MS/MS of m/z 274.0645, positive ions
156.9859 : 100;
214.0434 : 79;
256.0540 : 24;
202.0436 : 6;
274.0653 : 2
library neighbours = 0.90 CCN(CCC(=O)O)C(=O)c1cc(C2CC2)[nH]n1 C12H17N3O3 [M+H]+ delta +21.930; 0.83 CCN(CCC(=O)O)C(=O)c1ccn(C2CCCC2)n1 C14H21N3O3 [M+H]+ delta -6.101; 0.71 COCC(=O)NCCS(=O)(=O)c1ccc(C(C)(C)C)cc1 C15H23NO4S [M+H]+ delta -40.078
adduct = [M+H]+
formula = C12H13ClFNO3
neutral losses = H2O (water) to 256.0540, C2H4O2 (acetic acid) to 214.0434
rdbe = 6
groups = carboxylic acid, amide, benzene ring, aryl fluoride, aryl chloride
smiles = CCN(CCC(=O)O)C(=O)c1cc(Cl)ccc1F
instrument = Bruker timsTOF Pro 2
collision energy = 20 eV
ccs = 154.9
